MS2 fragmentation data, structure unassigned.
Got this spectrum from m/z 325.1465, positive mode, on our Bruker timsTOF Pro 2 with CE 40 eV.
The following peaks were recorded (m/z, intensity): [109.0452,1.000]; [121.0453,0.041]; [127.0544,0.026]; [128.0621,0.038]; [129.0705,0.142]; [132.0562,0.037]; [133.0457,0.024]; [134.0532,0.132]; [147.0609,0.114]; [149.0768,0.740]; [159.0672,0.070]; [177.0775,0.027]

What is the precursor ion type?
[M+H]+
m/z 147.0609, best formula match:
C10H8F+
Formula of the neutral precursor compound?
C18H17FN4O
Functional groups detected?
amide; benzene ring; imidazole; aryl fluoride
Structure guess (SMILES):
CN(C(=O)c1nccn2ccnc12)C(c1ccc(F)cc1)C1CC1
